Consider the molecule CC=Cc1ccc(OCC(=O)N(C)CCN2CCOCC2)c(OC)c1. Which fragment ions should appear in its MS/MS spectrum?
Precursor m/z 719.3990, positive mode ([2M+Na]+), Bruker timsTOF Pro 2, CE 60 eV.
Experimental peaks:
167.116:115 178.108:30 185.129:205 207.111:206 227.068:93 371.194:999
CCS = 277.0
